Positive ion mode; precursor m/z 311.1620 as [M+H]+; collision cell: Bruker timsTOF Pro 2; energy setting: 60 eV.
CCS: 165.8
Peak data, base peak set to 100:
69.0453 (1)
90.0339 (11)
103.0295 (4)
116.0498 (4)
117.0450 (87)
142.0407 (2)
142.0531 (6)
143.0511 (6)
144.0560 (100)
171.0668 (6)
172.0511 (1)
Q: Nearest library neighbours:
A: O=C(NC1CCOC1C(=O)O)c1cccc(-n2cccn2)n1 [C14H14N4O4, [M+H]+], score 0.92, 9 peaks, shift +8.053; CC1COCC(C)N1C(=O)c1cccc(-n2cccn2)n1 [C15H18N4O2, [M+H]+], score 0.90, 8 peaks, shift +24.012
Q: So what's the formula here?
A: C16H18N6O
Q: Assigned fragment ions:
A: 144.0560 C8H6N3+; 117.0450 C7H5N2+; 90.0339 C6H4N+
Q: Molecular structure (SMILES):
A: CC(CNC(=O)c1cccc(-n2cccn2)n1)Cn1ccnc1
